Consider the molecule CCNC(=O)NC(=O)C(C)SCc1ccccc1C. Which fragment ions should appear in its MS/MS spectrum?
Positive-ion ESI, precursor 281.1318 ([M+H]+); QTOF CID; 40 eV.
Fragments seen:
77.039 68 C6H5+
79.055 68 C6H7+
103.055 65 C8H7+
105.070 999 C8H9+
